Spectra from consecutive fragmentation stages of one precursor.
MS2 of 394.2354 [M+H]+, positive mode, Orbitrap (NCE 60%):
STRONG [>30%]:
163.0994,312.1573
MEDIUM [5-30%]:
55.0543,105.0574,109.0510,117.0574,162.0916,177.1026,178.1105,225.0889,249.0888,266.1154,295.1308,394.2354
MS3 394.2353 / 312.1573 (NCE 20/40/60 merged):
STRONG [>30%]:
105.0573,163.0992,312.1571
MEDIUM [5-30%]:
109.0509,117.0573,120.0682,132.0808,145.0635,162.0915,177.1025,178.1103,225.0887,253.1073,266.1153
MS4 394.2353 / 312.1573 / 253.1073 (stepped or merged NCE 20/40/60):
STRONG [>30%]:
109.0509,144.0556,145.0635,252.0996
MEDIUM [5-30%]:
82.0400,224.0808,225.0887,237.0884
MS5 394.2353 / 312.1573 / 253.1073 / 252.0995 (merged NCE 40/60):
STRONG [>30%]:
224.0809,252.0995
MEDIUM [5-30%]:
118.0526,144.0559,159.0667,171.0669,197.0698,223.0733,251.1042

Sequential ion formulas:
C21H28N7O+, minus C6H10 gives C15H18N7O+
FORMULA	C21H27N7O
SMILES	c1nc2nc(Nc3ccc(N4CCOCC4)cc3)nc(NC3CCCCC3)c2[nH]1
NAME	Reversine
